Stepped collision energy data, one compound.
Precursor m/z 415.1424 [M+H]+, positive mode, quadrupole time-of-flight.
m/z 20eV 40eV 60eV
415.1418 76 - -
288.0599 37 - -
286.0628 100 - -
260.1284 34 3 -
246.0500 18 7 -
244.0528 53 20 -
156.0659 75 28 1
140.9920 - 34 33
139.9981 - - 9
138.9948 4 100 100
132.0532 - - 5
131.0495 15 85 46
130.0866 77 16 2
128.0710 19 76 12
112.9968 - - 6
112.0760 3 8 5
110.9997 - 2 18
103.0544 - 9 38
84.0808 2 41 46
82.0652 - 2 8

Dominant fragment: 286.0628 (C16H13ClNO2+) at low energy, 138.9948 (C7H4ClO+) at high energy.
Fragments	286.0628 C16H13ClNO2+; 260.1284 C15H18NO3+; 244.0528 C14H11ClNO+; 156.0659 C7H10NO3+; 138.9948 C7H4ClO+; 131.0495 C9H7O+; 130.0866 C6H12NO2+; 128.0710 C6H10NO2+
Formula	C22H23ClN2O4
Smiles	CC1(C(=O)O)CCN(C(=O)CC(NC(=O)c2ccccc2Cl)c2ccccc2)C1
